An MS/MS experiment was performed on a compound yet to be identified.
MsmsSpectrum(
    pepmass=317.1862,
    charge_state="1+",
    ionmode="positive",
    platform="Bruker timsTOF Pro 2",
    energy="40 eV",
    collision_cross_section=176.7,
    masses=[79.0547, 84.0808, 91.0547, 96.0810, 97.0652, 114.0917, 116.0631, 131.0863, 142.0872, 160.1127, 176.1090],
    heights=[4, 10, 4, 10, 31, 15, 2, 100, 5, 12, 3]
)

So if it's [M+H]+, the molecule itself is 317.1862 - 1.0073 = 316.1789 Da.
formula_candidates=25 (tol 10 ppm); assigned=C18H24N2O3; error=+0.7 ppm; rdbe=8
Main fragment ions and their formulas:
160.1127 C11H14N+, loss of C7H11NO3
142.0872 C7H12NO2+, loss of C11H13NO
131.0863 C10H11+, loss of C8H14N2O3
114.0917 C6H12NO+, loss of C12H13NO2
97.0652 C6H9O+, loss of C12H16N2O2
96.0810 C6H10N+, loss of C12H15NO3
84.0808 C5H10N+, loss of C13H15NO3
Identified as 4-{[2-(2,3-dihydro-1H-inden-5-yl)acetamido]methyl}oxane-4-carboxamide (C18H24N2O3); SMILES: NC(=O)C1(CNC(=O)Cc2ccc3c(c2)CCC3)CCOCC1
